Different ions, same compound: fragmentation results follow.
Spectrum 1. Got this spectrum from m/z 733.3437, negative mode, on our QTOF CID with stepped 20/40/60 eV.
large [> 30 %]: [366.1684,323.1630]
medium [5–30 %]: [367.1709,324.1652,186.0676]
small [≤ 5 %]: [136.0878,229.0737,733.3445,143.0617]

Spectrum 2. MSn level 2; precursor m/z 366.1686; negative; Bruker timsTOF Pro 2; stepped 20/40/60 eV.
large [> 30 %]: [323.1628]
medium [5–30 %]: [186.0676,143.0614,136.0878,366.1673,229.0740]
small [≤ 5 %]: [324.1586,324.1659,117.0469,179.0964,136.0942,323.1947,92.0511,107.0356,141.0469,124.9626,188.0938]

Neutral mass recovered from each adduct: 367.1755 from 733.3437 as [2M-H]-, 367.1759 from 366.1686 as [M-H]-.
Q: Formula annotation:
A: C18H21N7O2
Q: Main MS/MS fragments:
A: from the [2M-H]- precursor, 366.1684 C18H20N7O2-, 323.1630 C17H19N6O-, 229.0737 C11H9N4O2-, 186.0676 C10H8N3O-, 136.0878 C7H10N3-
Q: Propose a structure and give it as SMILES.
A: Cc1nnc(C(NC(=O)c2cc(C(N)=O)n(-c3ccccc3)n2)C(C)C)[nH]1
